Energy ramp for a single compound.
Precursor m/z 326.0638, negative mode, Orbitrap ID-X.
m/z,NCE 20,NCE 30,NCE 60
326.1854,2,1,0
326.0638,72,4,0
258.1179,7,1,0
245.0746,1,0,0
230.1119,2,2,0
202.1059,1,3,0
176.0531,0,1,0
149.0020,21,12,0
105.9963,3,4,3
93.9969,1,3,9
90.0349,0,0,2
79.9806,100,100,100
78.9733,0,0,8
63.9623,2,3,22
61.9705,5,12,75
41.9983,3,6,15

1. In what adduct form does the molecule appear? [M-H]-
2. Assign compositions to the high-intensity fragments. 149.0020 C3H5N2O3S-; 79.9806 H2NO2S-; 63.9623 O2S-; 61.9705 NOS-; 41.9983 CNO-
3. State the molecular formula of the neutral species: C13H17N3O3S2
4. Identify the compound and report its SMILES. Cc1ccc(C)n1-c1sccc1C(=O)NCCS(N)(=O)=O
